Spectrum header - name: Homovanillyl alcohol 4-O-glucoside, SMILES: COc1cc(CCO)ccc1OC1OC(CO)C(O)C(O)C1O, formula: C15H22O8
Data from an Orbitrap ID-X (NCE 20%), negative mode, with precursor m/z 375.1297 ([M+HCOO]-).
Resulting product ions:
* [167.0709,9] = C9H11O3-
* [167.0346,6]
* [161.0451,3] = C6H9O5-
* [44.9978,100] = CHO2-
